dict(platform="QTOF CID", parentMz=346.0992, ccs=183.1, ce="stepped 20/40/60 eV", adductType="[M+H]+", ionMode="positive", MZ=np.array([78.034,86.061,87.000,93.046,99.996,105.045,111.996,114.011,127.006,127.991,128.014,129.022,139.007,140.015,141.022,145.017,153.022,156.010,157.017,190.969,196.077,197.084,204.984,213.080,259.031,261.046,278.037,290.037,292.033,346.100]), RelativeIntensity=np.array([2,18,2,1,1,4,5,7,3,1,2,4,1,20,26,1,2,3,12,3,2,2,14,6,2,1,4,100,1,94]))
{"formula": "C14H20ClN3O3S", "smiles": "C1CN(c2ncc(S(=O)(=O)NCCC3CC3)cc2Cl)CCO1"}
